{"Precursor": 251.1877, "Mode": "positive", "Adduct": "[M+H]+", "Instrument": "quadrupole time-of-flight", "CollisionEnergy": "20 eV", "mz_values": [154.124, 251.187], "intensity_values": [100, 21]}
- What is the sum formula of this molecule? C13H22N4O
- Write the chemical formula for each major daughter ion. 154.124 C9H16NO+
- Structure, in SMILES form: Cc1nnc(CN2CCOC3(CCCC3)C2)n1C
